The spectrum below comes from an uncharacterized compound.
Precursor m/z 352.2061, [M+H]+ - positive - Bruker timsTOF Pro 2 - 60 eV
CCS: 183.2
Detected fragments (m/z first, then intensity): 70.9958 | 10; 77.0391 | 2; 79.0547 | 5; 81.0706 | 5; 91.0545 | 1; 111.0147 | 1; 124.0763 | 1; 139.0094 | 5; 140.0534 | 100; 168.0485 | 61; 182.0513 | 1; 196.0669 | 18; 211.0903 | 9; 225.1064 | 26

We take [M+H]+, so the intact neutral weighs 352.2061 - 1.0073 = 351.1988 Da.
Mass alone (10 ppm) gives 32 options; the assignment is C18H29N3O2S, error +2.2 ppm, RDBE 6.
Main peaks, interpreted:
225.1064 C11H17N2OS+, loss of C7H13NO
211.0903 C10H15N2OS+, loss of C8H15NO
196.0669 C9H12N2OS+, loss of C9H18NO
168.0485 C8H10NOS+, loss of C10H20N2O
140.0534 C7H10NS+, loss of C11H20N2O2
139.0094 C6H5NOS+, loss of C12H25N2O
81.0706 C6H9+, loss of C12H21N3O2S
Fragmentation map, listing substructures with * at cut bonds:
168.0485 *C(=O)c1sc(CCC)nc1C
140.0534 *c1sc(CCC)nc1C
139.0094 *Cc1nc(C)c(C(*)=O)s1
Answer: C18H29N3O2S, C1CN(C)C2(CCOCC2)CCN1C(=O)c1sc(CCC)nc1C
Alternative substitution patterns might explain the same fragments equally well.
